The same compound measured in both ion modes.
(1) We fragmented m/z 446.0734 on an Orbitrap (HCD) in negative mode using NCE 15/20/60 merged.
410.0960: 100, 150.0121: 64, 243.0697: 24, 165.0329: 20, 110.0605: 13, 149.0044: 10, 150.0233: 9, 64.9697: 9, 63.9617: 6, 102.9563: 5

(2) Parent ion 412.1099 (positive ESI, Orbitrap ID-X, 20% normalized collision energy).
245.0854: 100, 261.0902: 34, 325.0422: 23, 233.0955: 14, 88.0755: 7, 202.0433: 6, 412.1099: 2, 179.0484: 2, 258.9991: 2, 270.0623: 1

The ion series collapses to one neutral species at 411.1040 from 446.0734 as [M+Cl]-, 411.1026 from 412.1099 as [M+H]+.
formula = C16H21N5O4S2
fragments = from the [M+Cl]- precursor, 410.0960 C16H20N5O4S2-, 150.0233 C4H8NO3S-, 110.0605 C6H8NO-, 64.9697 HO2S-
name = N-(2,1,3-BENZOTHIADIAZOL-4-YL)-1-(MORPHOLINE-4-SULFONYL)PIPERIDINE-4-CARBOXAMIDE
smiles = O=C(Nc1cccc2nsnc12)C1CCN(S(=O)(=O)N2CCOCC2)CC1
